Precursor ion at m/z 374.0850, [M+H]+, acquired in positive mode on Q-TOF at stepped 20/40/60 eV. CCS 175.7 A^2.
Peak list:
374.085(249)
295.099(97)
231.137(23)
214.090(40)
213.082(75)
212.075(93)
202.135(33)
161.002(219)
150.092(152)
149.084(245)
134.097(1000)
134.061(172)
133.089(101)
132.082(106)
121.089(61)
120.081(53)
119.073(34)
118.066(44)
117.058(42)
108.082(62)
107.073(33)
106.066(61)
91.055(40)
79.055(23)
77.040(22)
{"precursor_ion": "C14H20N3O5S2+", "fragments": "161.002 C4H5N2O3S+; 134.097 C9H12N+; 132.082 C9H10N+", "diagnostic_ions": "77.040 = phenyl", "formula": "C14H19N3O5S2", "rdbe": "7", "groups": "aniline nitrogen; sulfonamide; benzene ring", "name": "3-methanesulfonamido-2,4,6-trimethyl-N-(4-methyl-1,2-oxazol-3-yl)benzene-1-sulfonamide", "smiles": "Cc1conc1NS(=O)(=O)c1c(C)cc(C)c(NS(C)(=O)=O)c1C"}
